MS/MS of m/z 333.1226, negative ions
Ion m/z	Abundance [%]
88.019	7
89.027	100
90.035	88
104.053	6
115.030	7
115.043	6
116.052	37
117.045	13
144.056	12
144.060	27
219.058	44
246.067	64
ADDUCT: [M-H]-
NEUTRAL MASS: 334.1291
CANDIDATE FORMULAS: C16H14N8O (+2.5 ppm), C17H22ClF3O (-3.7 ppm), C11H14F4N8 (+6.3 ppm), C15H18N4O5 (+6.5 ppm), C8H21F2N6O4P (-9.3 ppm); 62 CHNOPSFCl formulas within 10 ppm
FORMULA: C16H14N8O
FRAGMENTS: 246.067 C15H8N3O-; 117.045 C7H5N2-; 116.052 C8H6N-; 90.035 C6H4N-; 89.027 C6H3N-
SMILES: Cn1nnc2cc(C(=O)Nc3ccc(Cc4nnn[nH]4)cc3)ccc21
INSTRUMENT: Bruker timsTOF Pro 2
COLLISION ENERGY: 60 eV
CCS: 171.5
